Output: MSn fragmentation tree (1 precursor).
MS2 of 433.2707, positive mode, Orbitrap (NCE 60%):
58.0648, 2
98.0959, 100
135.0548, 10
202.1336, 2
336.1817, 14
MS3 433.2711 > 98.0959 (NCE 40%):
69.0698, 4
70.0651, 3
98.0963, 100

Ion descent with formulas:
C25H33N6O+ -(C19H21N5O)-> C6H12N+
adduct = [M+H]+
formula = C25H32N6O
class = Diazinanes / Piperazines
smiles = CN1CCN(c2ccc(-n3cc(-c4ccncc4OCC4CCNCC4)cn3)cc2)CC1
name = MELK-8a
